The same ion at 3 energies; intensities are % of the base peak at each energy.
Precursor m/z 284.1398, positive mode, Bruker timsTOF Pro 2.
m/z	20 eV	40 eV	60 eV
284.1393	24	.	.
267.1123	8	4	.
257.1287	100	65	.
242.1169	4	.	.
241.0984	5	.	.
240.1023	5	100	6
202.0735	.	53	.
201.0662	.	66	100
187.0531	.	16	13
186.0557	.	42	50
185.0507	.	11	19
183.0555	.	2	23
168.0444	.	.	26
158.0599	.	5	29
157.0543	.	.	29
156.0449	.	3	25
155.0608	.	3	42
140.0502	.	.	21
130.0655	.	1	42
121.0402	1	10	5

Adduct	[M+H]+
Fragments	158.0599 C10H8NO+; 157.0543 C10H7NO+; 156.0449 C10H6NO+; 140.0502 C10H6N+; 130.0655 C9H8N+; 121.0402 C6H5N2O+
Formula	C16H17N3O2
Name	2,2-dimethyl-4-(4-methylpyrimidine-5-carbonyl)-3,4-dihydro-2H-1,4-benzoxazine
Smiles	Cc1ncncc1C(=O)N1CC(C)(C)Oc2ccccc21
